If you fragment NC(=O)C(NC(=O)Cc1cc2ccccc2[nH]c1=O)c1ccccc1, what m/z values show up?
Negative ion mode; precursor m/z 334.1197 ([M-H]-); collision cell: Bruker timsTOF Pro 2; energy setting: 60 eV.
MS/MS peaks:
m/z,Relative
158.0617,100
130.0667,35
157.0536,15
184.0409,14
156.0449,7
129.0589,6
154.0541,5
182.0480,4
CCS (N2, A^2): 181.2
